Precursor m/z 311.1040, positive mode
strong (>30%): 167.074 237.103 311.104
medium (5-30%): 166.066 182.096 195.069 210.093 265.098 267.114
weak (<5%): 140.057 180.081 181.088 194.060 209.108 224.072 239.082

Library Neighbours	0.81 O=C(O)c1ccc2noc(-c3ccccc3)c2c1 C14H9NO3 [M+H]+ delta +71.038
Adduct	[M+H]+
Candidate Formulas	C8H19N6O3PS (-3.1 ppm), C10H19F4O4P (+3.3 ppm), C7H18ClF3N6S (+4.2 ppm), C17H14N2O4 (+4.4 ppm); 55 CHNOPSFCl formulas within 10 ppm
Formula	C17H14N2O4
Precursor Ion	C17H15N2O4+
Fragments	265.098 C16H13N2O2+; 237.103 C15H13N2O+; 195.069 C13H9NO+; 167.074 C12H9N+; 166.066 C12H8N+
Smiles	CC(NC(=O)c1cc(-c2ccco2)nc2ccccc12)C(=O)O
Instrument	Bruker timsTOF Pro 2
Collision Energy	stepped 20/40/60 eV
